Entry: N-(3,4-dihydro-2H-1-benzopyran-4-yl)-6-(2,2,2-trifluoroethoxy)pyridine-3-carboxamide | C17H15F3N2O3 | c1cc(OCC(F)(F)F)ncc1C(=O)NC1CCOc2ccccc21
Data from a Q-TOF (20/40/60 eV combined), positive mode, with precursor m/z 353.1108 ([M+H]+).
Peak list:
78.034 : 256 C5H4N+; 105.070 : 86 C8H9+; 121.040 : 202 C6H5N2O+; 122.024 : 261 C6H4NO2+; 133.065 : 151 C9H9O+; 138.043 : 123 C6H6N2O2+; 148.076 : 26 C9H10NO+; 156.026 : 120; 158.042 : 40 C7H6F2NO+; 176.032 : 28 C7H5F3NO+; 184.021 : 22; 201.048 : 254; 221.054 : 999 C8H8F3N2O2+; 353.111 : 930 C17H16F3N2O3+
